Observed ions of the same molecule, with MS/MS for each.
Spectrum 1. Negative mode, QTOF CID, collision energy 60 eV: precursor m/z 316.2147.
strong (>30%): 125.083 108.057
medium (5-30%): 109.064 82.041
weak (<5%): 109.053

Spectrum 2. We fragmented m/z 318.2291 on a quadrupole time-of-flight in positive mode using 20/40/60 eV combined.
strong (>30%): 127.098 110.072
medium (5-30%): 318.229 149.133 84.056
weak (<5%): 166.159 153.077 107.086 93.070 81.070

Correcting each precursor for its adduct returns 317.2220 from 316.2147 as [M-H]-, 317.2218 from 318.2291 as [M+H]+.
Q: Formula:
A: C17H27N5O
Q: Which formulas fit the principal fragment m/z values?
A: from the [M+H]+ precursor, 149.133 C11H17+; 127.098 C5H11N4+; 110.072 C5H8N3+; 84.056 C3H6N3+
Q: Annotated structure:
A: Cc1nnc(C(C)NC(=O)NCC2C3CC4CC(C3)CC2C4)[nH]1
